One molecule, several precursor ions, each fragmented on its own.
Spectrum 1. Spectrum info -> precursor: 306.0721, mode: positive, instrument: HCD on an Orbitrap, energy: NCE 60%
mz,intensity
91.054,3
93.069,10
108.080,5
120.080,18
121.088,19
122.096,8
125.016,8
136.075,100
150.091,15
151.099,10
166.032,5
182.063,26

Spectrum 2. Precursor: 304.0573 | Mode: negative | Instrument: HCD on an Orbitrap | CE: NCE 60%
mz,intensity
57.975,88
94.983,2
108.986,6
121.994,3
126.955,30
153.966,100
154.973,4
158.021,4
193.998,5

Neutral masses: 305.0648 from 306.0721 as [M+H]+; 305.0646 from 304.0573 as [M-H]-.
1. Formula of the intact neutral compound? C14H15N3OS2
2. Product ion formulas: from the [M+H]+ precursor, 182.063 C9H12NOS+, 150.091 C9H12NO+, 136.075 C8H10NO+, 121.088 C8H11N+, 120.080 C8H10N+
3. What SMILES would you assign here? COc1c(C)cnc(CSc2nc3sccc3[nH]2)c1C
